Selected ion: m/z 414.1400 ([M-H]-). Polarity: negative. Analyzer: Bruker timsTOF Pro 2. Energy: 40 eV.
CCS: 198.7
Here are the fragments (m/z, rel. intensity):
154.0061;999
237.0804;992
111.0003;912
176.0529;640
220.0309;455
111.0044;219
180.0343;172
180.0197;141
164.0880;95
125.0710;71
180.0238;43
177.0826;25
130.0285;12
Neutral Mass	415.1463
Candidate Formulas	C13H26ClN5O8 (+0.7 ppm), C22H23ClFN3O2 (+2.4 ppm), C19H27ClFN3O2S (-5.7 ppm); 145 CHNOPSFCl formulas within 10 ppm
Formula	C22H23ClFN3O2
Fragments	237.0804 C12H14ClN2O-, 176.0529 C10H7FNO-, 125.0710 C6H9N2O-
Groups	amide; urea; benzene ring; aryl fluoride; aryl chloride
Smiles	O=C(NC1CC1c1cccc(F)c1)N1CCCN(C(=O)c2ccc(Cl)cc2)CC1
Name	4-(4-chlorobenzoyl)-N-[(1R,2S)-2-(3-fluorophenyl)cyclopropyl]-1,4-diazepane-1-carboxamide
